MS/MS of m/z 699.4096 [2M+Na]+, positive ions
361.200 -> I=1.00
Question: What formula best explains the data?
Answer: C20H26N4O
Question: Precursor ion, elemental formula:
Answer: C40H52N8NaO2+
Question: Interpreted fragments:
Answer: 361.200 C20H26N4NaO+
Question: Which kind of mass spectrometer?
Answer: Bruker timsTOF Pro 2
Question: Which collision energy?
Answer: 20 eV
Question: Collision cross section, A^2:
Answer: 266.8
